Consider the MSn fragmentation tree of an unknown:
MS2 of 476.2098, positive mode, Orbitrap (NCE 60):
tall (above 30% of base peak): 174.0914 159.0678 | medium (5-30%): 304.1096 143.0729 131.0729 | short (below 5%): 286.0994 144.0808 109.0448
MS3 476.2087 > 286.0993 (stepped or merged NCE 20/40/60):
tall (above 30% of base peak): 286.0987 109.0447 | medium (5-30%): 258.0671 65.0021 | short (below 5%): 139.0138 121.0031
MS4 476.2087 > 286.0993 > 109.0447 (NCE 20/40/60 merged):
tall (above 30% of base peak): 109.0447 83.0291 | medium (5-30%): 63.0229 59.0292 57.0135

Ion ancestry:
C26H27FN5O3+ -(C11H14N2O)-> C15H13FN3O2+ -(C8H7N3O2)-> C7H6F+
Ionized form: [M+H]+
Anyone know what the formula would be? C26H26FN5O3
Structure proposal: COc1ccc2[nH]cc(CCNC(=O)c3cc4n(n3)CCCN(Cc3ccc(F)cc3)C4=O)c2c1
